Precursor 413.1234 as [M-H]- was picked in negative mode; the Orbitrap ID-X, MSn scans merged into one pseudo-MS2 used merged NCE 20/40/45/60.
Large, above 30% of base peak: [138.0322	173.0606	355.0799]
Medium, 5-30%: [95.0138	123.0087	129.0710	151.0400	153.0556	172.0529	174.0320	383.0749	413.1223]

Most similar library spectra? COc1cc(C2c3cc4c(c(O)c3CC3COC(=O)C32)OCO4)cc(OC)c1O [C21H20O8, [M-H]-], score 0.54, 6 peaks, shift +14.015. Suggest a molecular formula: C22H22O8. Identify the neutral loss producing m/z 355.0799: C3H6O. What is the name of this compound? beta-Peltatin. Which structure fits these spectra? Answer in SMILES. COc1cc(C2c3cc4c(c(O)c3CC3COC(=O)C32)OCO4)cc(OC)c1OC. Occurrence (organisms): Podophyllum peltatum, Sinopodophyllum hexandrum, among others.
